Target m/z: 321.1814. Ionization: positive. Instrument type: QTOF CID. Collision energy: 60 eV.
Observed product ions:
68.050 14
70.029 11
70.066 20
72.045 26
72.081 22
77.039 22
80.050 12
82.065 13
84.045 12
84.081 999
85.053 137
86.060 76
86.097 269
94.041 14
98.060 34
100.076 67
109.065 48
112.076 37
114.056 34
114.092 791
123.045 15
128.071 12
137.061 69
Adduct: [M+H]+
Formula: C17H24N2O4
Smiles: O=C(C1CN(CC)CCO1)N1CCOc2ccc(OC)cc2C1
